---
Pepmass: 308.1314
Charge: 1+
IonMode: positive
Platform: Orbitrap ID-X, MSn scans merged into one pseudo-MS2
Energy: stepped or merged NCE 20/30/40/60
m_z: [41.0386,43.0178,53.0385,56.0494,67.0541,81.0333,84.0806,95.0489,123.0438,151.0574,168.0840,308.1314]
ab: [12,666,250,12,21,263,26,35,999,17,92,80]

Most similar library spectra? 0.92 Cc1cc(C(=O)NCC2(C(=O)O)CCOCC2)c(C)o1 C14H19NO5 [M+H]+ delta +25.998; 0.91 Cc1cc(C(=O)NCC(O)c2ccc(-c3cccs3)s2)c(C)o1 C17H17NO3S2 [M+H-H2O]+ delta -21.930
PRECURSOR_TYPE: [M+H]+
Possible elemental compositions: C16H21NO3S (-0.3 ppm), C14H15F2N5O (-1.1 ppm), C13H19F2NO5 (+3.2 ppm), C16H19ClFN3 (-3.4 ppm), C11H21F4NO2S (+3.9 ppm); 16 CHNOPSFCl formulas within 5 ppm
Which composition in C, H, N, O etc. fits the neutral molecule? C16H21NO3S
Propose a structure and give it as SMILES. Cc1cc(C(=O)NCCC(CCO)c2cccs2)c(C)o1
